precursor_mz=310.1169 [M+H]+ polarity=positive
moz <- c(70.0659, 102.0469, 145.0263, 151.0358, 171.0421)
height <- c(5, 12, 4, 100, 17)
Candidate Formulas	C15H14F3N3O (+2.4 ppm), C12H18F3N3OS (-8.6 ppm), C15H20ClN3S (+9.6 ppm); 40 CHNOPSFCl formulas within 10 ppm
Formula	C15H14F3N3O
Fragments	171.0421 C9H6F3+, 151.0358 C9H5F2+, 70.0659 C4H8N+
Smiles	NC1(c2noc(C=Cc3cccc(C(F)(F)F)c3)n2)CCC1
Instrument	Bruker timsTOF Pro 2
Collision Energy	60 eV
Ccs	184.1
